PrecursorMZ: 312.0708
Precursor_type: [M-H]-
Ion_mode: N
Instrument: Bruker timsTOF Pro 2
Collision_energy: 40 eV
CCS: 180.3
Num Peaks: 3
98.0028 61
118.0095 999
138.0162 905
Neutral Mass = 313.0775
Formula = C15H9F2N5O
Precursor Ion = C15H8F2N5O-
Fragments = 138.0162 C7H2F2N-; 118.0095 C7HFN-; 98.0028 C7N-
Smiles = Cn1[nH]cc2c(=NC(=O)c3c(F)cc(C#N)cc3F)ccnc1-2
